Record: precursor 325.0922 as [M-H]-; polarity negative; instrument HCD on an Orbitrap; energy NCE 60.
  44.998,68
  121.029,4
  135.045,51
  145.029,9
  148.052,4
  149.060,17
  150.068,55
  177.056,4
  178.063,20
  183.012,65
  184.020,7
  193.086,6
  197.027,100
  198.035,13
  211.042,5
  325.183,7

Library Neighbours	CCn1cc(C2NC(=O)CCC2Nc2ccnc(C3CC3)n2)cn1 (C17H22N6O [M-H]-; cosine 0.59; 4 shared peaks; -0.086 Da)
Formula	C15H18O8
Precursor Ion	C15H17O8-
